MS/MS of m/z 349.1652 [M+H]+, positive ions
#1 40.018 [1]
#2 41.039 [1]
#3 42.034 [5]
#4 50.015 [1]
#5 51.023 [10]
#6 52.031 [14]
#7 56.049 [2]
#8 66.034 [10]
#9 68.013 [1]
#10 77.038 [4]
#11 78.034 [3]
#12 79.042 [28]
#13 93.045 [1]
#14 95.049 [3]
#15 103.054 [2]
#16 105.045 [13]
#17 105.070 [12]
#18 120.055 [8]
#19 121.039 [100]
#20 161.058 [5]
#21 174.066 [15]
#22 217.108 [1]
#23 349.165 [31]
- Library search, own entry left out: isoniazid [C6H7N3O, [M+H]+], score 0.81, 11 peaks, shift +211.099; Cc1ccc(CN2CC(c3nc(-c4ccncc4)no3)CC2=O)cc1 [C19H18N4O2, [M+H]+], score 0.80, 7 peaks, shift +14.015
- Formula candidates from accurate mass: C20H28OS2 (-0.7 ppm), C11H26ClFN4O5 (+1.0 ppm), C16H25FO7 (-1.5 ppm), C20H20N4O2 (-2.0 ppm); 32 CHNOPSFCl formulas within 5 ppm
- Which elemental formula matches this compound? C20H20N4O2
- Motif-indicating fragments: 77.038 = phenyl
- Which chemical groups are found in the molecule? amide, benzene ring, pyridine, pyrrolidine
- Record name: 2-(2-METHYLPHENYL)-1-{3-[3-(PYRIDIN-4-YL)-1,2,4-OXADIAZOL-5-YL]PYRROLIDIN-1-YL}ETHAN-1-ONE
- Elucidated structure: Cc1ccccc1CC(=O)N1CCC(c2nc(-c3ccncc3)no2)C1
- MS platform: Orbitrap ID-X, MSn scans merged into one pseudo-MS2
- CE: merged NCE 20/40/60
